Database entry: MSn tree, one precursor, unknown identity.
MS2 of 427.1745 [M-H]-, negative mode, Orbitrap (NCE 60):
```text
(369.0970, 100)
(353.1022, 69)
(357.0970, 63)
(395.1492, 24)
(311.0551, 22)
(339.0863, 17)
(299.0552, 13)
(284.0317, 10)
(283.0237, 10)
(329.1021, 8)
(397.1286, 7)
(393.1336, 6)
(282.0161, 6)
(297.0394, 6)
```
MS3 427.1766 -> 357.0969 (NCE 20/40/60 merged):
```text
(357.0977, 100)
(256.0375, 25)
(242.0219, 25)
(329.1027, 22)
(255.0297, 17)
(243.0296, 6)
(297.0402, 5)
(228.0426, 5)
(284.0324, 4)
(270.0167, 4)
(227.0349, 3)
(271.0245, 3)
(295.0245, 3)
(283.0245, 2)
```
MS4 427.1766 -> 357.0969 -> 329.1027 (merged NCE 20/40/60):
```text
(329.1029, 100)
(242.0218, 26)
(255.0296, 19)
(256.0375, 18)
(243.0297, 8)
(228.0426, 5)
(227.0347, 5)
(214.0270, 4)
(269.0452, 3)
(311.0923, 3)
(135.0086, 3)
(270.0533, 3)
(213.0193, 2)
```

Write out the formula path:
C24H27O7- -(C5H10)-> C19H17O7- -(CO)-> C18H17O6-
FORMULA	C24H28O7
NP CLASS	Shikimates and Phenylpropanoids / Xanthones
SMILES	COc1c(O)cc2oc3cc(O)c(CCC(C)(C)O)c(O)c3c(=O)c2c1CC=C(C)C
NAME	Cratoxylone
REPORTED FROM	Garcinia dulcis, Garcinia cowa
